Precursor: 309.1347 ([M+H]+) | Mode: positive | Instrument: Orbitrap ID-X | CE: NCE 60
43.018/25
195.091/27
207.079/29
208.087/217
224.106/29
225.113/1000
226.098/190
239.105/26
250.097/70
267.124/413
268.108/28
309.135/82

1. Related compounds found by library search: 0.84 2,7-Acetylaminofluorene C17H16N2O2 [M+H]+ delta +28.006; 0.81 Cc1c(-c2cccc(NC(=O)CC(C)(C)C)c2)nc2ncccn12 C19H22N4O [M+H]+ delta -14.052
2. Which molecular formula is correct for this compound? C17H16N4O2
3. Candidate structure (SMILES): CC(=O)Nc1cc(NC(C)=O)cc(-c2nc3ccccc3[nH]2)c1
